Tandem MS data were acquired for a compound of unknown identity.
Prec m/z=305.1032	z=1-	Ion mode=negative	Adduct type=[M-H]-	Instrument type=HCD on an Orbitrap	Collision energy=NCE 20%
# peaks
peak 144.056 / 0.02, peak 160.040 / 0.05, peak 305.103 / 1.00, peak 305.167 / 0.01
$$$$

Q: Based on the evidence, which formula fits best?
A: C17H14N4O2
Q: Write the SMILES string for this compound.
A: CC(=O)c1cccc(NC(=O)c2ccc(-n3cccn3)nc2)c1
